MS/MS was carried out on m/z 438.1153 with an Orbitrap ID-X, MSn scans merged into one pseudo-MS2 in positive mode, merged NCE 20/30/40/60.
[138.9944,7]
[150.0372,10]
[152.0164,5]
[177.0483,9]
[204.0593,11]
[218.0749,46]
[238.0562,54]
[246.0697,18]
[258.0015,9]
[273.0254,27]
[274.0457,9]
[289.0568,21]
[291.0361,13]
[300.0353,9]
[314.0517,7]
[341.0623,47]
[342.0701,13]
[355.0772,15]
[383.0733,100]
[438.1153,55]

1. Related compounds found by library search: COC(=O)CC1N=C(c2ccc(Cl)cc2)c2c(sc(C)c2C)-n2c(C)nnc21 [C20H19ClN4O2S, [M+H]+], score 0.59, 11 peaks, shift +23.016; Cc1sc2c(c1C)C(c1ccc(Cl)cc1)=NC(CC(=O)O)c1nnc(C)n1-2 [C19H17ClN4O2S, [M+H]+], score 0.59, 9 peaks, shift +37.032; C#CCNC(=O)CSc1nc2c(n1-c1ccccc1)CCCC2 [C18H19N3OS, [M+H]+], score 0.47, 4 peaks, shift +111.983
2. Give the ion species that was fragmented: [M+H]+
3. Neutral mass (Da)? 437.1077
4. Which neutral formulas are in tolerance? C22H20ClN5OS (+0.7 ppm), C14H21ClF5N5OS (+1.1 ppm), C10H21ClF5N5O6 (-4.6 ppm); 120 CHNOPSFCl formulas within 5 ppm
5. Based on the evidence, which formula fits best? C22H20ClN5OS
6. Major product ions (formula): 383.0733 C19H16ClN4OS+, 341.0623 C17H14ClN4S+, 289.0568 C15H14ClN2S+, 246.0697 C12H12N3OS+, 218.0749 C11H12N3S+
7. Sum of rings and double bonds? 15
8. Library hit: (+)-JQ1 PA
9. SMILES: C#CCNC(=O)CC1N=C(c2ccc(Cl)cc2)c2c(sc(C)c2C)-n2c(C)nnc21
